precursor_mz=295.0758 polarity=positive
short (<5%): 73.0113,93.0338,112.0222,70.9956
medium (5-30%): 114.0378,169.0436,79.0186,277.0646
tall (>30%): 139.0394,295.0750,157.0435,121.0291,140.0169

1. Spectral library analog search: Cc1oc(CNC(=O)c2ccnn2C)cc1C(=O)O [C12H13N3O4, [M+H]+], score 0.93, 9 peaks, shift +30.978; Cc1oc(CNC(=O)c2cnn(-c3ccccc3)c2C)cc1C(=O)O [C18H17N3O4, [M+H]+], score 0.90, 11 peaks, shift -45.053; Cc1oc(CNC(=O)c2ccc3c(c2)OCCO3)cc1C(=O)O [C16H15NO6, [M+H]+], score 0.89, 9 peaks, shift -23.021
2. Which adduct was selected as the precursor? [M+H]+
3. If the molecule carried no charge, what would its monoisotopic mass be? 294.0674
4. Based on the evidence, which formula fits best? C13H14N2O4S
5. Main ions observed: 157.0435 C6H9N2OS+; 140.0169 C6H6NOS+; 139.0394 C7H7O3+; 121.0291 C7H5O2+; 114.0378 C5H8NS+
6. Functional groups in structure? carboxylic acid, amide, furan, thiazole
7. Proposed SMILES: Cc1nc(C)c(C(=O)NCc2cc(C(=O)O)c(C)o2)s1
8. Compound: 5-{[(2,4-dimethyl-1,3-thiazol-5-yl)formamido]methyl}-2-methylfuran-3-carboxylic acid
9. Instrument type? Bruker timsTOF Pro 2
10. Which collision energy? stepped 20/40/60 eV
